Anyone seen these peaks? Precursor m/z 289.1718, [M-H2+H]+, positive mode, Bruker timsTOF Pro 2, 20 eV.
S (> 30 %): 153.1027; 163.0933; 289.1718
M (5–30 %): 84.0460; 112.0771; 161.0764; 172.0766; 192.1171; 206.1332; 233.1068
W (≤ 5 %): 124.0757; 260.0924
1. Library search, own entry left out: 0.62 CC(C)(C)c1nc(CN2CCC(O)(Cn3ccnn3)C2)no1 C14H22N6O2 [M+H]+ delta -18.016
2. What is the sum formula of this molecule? C17H23FN2O
3. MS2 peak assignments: 206.1332 C13H17FN+; 192.1171 C12H15FN+; 163.0933 C11H12F+; 161.0764 C11H10F+; 153.1027 C8H13N2O+; 124.0757 C7H10NO+; 112.0771 C6H10NO+; 84.0460 C4H6NO+
4. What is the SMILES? CC1(c2ccc(F)cc2)CC(NCCC2CCC(=O)N2)C1
5. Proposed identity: 5-(2-{[3-(4-fluorophenyl)-3-methylcyclobutyl]amino}ethyl)pyrrolidin-2-one
